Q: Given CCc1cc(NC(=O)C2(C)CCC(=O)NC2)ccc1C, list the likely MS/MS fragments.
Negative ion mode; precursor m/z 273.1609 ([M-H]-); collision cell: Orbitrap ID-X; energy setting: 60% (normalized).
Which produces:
strong (>30%): 41.9981 [CNO-] 70.0295 [C3H4NO-] 84.0452 [C4H6NO-]
medium (5-30%): 41.0029 [C2HO-] 83.0499 [C5H7O-] 126.0559 [C6H8NO2-] 134.0974 [C9H12N-] 202.1240 [C13H16NO-]
